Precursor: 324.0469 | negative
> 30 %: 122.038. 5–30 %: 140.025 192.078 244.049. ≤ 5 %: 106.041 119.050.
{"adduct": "[M-H]-", "neutral_mass": "325.0539", "formula": "C15H16ClNO3S", "smiles": "COc1ccc(C)cc1S(=O)(=O)Nc1cc(Cl)ccc1C", "instrument": "Bruker timsTOF Pro 2", "collision_energy": "60 eV", "ccs": "170.2"}
